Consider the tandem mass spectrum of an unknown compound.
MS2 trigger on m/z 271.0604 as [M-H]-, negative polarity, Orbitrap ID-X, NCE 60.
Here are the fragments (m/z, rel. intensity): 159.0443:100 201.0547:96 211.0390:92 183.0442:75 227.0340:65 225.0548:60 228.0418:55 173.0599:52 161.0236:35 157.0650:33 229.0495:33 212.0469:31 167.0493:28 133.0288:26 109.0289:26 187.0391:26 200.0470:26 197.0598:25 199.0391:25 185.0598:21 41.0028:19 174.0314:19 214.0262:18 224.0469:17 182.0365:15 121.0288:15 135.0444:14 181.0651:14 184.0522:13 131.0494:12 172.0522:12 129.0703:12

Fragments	227.0340 C13H7O4-; 225.0548 C14H9O3-; 211.0390 C13H7O3-; 201.0547 C12H9O3-; 183.0442 C12H7O2-
Formula	C15H12O5
Rdbe	10
Groups	ketone; phenol; benzene ring
Smiles	O=C1COc2cc(O)ccc2-c2cc(O)c(O)cc2C1
Name	Protosappanin A
